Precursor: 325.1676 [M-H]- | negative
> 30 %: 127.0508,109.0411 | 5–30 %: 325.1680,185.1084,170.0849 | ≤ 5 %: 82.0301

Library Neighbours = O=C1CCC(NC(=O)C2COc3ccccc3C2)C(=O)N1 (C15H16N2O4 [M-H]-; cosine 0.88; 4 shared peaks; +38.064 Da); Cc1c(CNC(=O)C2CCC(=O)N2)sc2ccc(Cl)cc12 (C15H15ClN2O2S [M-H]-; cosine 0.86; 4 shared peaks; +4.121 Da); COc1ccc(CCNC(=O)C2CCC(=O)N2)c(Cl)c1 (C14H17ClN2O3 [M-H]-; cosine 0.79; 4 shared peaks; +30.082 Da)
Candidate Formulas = C15H31FO2S2 (-0.2 ppm), C18H22N4O2 (+1.8 ppm), C14H30O6S (-4.4 ppm); 32 CHNOPSFCl formulas within 10 ppm
Formula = C18H22N4O2
Rdbe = 10
Groups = amide, lactam, benzene ring, pyrazole
Smiles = Cc1cc(C)n(-c2ccc(CCNC(=O)C3CCC(=O)N3)cc2)n1
Instrument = Bruker timsTOF Pro 2
Collision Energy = 20/40/60 eV combined
Ccs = 187.7
